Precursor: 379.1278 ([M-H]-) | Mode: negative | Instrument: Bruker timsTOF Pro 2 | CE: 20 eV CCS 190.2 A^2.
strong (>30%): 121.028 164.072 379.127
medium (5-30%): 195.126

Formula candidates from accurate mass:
C19H19F3N2O3 (+0.8 ppm), C11H26FN2O9P (-2.4 ppm), C16H28O6S2 (+6.2 ppm), C15H15F3N8O (+7.9 ppm), C15H24O11 (+8.5 ppm); 127 CHNOPSFCl formulas within 10 ppm
Elemental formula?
C19H19F3N2O3
Give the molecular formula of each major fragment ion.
164.072 C9H10NO2-, 121.028 C7H5O2-
Record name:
8-hydroxy-N-{2-[4-(trifluoromethyl)phenyl]ethyl}-2,3,4,5-tetrahydro-1,4-benzoxazepine-4-carboxamide
Compound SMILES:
c1c(O)ccc2c1OCCN(C(=O)NCCc1ccc(C(F)(F)F)cc1)C2
